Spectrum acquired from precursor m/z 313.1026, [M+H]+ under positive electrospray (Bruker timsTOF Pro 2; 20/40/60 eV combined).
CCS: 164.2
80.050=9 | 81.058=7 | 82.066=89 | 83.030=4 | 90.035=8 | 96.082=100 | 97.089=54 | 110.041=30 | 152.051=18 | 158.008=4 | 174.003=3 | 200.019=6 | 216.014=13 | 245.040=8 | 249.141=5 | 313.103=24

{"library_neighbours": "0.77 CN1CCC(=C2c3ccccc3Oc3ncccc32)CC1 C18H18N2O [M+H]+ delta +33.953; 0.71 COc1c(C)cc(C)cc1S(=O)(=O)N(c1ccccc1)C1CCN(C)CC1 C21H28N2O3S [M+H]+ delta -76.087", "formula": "C14H17FN2O3S", "fragments": "245.040 C9H10FN2O3S+, 216.014 C8H7FNO3S+, 152.051 C8H7FNO+, 110.041 C6H5FN+, 97.089 C6H11N+, 96.082 C6H10N+, 82.066 C5H8N+, 81.058 C5H7N+", "groups": "amide; sulfonamide; benzene ring; piperidine; aryl fluoride", "smiles": "CC(=O)Nc1cc(S(=O)(=O)N2CCCC3CC32)ccc1F"}
